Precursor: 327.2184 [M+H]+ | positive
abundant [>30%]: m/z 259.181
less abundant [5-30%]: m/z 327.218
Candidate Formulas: C19H26N4O (+1.4 ppm), C17H31N2O2P (-3.7 ppm), C15H32ClFN2O2 (-7.7 ppm); 21 CHNOPSFCl formulas within 10 ppm
Formula: C19H26N4O
Fragments: 259.181 C16H23N2O+
Groups: amide; aniline nitrogen; benzene ring; imidazole
Smiles: O=C(CCCn1ccnc1)Nc1cccc(N2CCCCCC2)c1
Name: N-[3-(azepan-1-yl)phenyl]-4-(1H-imidazol-1-yl)butanamide
Instrument: Bruker timsTOF Pro 2
Collision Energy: 20 eV
Ccs: 183.2
